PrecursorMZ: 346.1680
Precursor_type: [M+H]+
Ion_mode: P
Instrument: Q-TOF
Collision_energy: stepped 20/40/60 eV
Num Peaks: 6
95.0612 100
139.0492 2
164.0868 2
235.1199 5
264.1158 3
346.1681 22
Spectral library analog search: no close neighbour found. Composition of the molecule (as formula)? C17H20FN5O2. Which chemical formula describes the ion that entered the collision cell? C17H21FN5O2+. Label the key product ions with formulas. 235.1199 C11H15N4O2+. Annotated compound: 1-[1-(3-fluorophenyl)-2-oxopiperidin-3-yl]-3-[(1-methyl-1H-pyrazol-4-yl)methyl]urea. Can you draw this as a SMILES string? Cn1cc(CNC(=O)NC2CCCN(c3cccc(F)c3)C2=O)cn1.
